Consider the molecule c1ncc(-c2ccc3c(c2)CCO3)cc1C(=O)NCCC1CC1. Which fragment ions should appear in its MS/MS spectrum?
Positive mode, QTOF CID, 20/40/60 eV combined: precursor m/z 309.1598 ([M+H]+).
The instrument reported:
128.063 3; 141.064 3; 154.066 5; 167.073 3; 168.081 4; 171.078 3; 183.069 4; 196.076 29; 197.084 33; 198.091 19; 211.099 4; 226.086 12; 241.097 10; 253.097 14; 309.160 100
Ion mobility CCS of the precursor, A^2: 185.4
